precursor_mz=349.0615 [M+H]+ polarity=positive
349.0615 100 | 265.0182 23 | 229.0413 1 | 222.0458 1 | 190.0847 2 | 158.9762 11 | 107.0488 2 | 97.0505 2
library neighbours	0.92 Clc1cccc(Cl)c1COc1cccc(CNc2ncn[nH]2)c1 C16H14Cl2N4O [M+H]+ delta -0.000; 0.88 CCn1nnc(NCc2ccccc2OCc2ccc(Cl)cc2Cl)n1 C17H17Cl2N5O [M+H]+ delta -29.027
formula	C16H14Cl2N4O
precursor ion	C16H15Cl2N4O+
smiles	Clc1ccc(COc2cccc(CNc3ncn[nH]3)c2)c(Cl)c1
instrument	Orbitrap ID-X
collision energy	NCE 20%
